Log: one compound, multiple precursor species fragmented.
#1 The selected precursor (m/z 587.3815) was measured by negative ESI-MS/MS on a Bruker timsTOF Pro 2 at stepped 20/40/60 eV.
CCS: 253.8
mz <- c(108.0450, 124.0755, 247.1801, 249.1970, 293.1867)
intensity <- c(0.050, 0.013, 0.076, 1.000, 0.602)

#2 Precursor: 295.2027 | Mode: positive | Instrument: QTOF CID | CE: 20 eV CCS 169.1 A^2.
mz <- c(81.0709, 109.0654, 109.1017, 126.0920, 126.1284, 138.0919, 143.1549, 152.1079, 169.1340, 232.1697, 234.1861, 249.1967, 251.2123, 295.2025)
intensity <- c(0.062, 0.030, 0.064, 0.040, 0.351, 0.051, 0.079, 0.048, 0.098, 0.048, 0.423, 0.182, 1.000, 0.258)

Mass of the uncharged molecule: 294.1944 from 587.3815 as [2M-H]-, 294.1954 from 295.2027 as [M+H]+.
Question: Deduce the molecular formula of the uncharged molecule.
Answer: C16H26N2O3
Question: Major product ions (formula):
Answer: from the [M+H]+ precursor, 251.2123 C15H27N2O+; 249.1967 C15H25N2O+; 234.1861 C15H24NO+; 169.1340 C9H17N2O+; 126.1284 C8H16N+
Question: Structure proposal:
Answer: NCC1CCC(CNC(=O)C2(C(=O)O)CC=CCC2)CC1
Question: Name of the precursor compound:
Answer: 1-({[(1r,4r)-4-(aminomethyl)cyclohexyl]methyl}carbamoyl)cyclohex-3-ene-1-carboxylic acid
